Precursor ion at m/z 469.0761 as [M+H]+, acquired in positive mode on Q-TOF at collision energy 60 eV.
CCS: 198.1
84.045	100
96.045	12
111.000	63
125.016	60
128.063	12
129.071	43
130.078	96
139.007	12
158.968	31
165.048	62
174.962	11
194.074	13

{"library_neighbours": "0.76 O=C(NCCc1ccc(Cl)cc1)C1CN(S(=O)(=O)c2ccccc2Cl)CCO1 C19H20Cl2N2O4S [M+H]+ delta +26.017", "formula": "C21H22Cl2N2O4S", "fragments": "194.074 C11H13ClN+, 174.962 C6H4ClO2S+, 158.968 C6H4ClOS+, 130.078 C10H10+, 129.071 C10H9+, 128.063 C10H8+, 96.045 C5H6NO+, 84.045 C4H6NO+", "smiles": "O=C(C1CN(S(=O)(=O)c2ccccc2Cl)CCO1)N1CC(Cc2ccc(Cl)cc2)C1"}
